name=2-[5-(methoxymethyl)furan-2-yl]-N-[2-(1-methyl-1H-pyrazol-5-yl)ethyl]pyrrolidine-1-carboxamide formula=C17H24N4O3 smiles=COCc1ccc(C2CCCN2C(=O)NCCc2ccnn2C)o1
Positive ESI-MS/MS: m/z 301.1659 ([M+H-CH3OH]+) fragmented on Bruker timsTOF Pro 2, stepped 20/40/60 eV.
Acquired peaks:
TALL | 109.0770, 150.0923
MEDIUM | 122.0975, 175.0876, 193.0974, 243.1244, 301.1663
SHORT | 77.0390, 94.0658, 107.0498, 108.0460, 148.0767
